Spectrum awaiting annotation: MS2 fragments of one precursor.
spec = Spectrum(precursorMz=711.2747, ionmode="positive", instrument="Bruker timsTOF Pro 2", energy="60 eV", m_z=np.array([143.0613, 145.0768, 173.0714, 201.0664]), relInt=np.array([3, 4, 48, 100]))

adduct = [2M+H]+
neutral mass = 355.1332
precursor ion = C38H37F2N6O6+
fragments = 201.0664 C11H9N2O2+; 173.0714 C10H9N2O+
formula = C19H18FN3O3
rdbe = 12
groups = amide; nitrile; benzene ring; pyridine; aryl fluoride
smiles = n1(CC(=O)NCCOc2ccc(F)cc2)cc2c(c(C#N)c1=O)CCC2
name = 2-{4-cyano-3-oxo-2H,3H,5H,6H,7H-cyclopenta[c]pyridin-2-yl}-N-[2-(4-fluorophenoxy)ethyl]acetamide
